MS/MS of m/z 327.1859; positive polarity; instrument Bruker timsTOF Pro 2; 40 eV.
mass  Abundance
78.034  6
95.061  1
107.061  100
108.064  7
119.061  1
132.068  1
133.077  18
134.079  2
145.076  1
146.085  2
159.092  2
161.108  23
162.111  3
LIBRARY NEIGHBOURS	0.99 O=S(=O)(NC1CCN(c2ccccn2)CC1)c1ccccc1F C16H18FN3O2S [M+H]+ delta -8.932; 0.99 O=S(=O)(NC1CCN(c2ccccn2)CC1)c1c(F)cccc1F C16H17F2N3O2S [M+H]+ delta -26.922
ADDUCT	[M+H]+
FORMULA	C15H26N4O2S
SMILES	CCN(CC)S(=O)(=O)N(C)C1CCN(c2ccccn2)CC1
